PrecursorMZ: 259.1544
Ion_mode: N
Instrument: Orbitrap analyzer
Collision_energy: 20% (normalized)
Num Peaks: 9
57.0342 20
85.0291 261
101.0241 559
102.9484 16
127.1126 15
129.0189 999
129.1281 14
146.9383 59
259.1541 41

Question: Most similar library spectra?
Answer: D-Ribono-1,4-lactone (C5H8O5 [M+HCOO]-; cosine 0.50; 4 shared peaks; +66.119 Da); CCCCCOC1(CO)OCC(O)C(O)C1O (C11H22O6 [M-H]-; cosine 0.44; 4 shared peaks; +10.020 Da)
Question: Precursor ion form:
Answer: [M-H]-
Question: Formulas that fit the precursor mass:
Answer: C7H17FN10 (-1.9 ppm), C14H25FOS (+2.5 ppm), C13H24O5 (-2.7 ppm), C9H20F4N4 (-2.8 ppm)
Question: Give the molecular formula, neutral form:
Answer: C13H24O5
Question: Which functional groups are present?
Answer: carboxylic acid; ester; alcohol; long alkyl chain
Question: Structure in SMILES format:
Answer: CCCCCCCCOC(=O)C(O)CCC(=O)O
